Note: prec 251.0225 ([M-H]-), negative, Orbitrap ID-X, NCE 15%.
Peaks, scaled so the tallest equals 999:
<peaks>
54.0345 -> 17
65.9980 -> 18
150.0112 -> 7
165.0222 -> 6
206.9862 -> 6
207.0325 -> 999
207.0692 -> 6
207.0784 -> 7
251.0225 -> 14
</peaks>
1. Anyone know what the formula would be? C11H9ClN2O3
2. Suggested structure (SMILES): O=C(O)CC1=NN(c2cccc(Cl)c2)C(=O)C1
